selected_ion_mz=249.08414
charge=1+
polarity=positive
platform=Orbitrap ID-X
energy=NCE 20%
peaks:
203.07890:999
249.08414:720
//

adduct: [M+H]+
formula: C10H11F3N2O2
rdbe: 5
smiles: CC(C(=O)O)n1nc(C(F)(F)F)c2c1CCC2
